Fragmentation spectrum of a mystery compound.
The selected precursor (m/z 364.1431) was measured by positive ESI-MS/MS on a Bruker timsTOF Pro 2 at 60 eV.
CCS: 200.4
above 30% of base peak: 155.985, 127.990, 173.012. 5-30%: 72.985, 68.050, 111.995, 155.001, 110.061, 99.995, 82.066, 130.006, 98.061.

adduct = [M+H]+
formula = C18H22ClN3O3
smiles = Cc1noc(C)c1CNC(=O)c1cnc(OC2CCCCC2)c(Cl)c1
